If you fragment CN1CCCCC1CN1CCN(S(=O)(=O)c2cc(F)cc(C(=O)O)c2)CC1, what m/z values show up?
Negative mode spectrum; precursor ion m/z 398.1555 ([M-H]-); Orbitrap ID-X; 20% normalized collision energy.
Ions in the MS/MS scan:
64.970 41 HO2S-
157.984 26
158.991 249
260.143 461 C11H22N3O2S-
354.165 636 C17H25FN3O2S-
398.155 999 C18H25FN3O4S-
